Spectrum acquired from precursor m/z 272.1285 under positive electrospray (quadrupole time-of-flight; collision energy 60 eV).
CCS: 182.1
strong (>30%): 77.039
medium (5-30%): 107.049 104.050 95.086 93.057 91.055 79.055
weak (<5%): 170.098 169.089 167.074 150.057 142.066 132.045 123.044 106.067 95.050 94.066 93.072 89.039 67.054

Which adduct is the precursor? [M+H-CH3OH]+
What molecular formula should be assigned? C17H21NO4
Give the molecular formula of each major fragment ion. 95.086 C7H11+; 93.057 C6H7N+; 91.055 C7H7+; 79.055 C6H7+; 77.039 C6H5+
Substance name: 3-[2-(cyclohex-1-en-1-yl)acetamido]-5-(methoxymethyl)benzoic acid
Tentative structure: COCc1cc(NC(=O)CC2=CCCCC2)cc(C(=O)O)c1
